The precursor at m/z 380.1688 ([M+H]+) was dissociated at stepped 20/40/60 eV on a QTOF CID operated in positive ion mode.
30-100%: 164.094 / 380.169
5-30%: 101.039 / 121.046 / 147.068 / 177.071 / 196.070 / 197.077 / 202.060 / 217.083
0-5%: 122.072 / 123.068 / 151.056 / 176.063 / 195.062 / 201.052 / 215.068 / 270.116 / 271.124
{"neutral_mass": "379.1609", "formula": "C21H19F2N5", "rdbe": "14", "groups": "aniline nitrogen, benzene ring, pyrazole, pyrimidine, aryl fluoride", "smiles": "Cc1nc(NC(Cc2cccc(F)c2)c2cccc(F)c2)c2cnn(C)c2n1", "name": "N-[1,2-bis(3-fluorophenyl)ethyl]-1,6-dimethyl-1H-pyrazolo[3,4-d]pyrimidin-4-amine"}
